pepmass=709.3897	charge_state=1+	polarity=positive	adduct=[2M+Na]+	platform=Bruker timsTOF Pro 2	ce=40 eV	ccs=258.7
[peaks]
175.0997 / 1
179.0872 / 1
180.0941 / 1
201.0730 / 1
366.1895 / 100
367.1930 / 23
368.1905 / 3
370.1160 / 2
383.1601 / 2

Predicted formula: C18H25N5O2. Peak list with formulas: 366.1895 C18H25N5NaO2+. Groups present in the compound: methoxy, urea, benzene ring. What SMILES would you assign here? COc1ccc(C)cc1C(C)NC(=O)NCCc1nnc2n1CCC2.
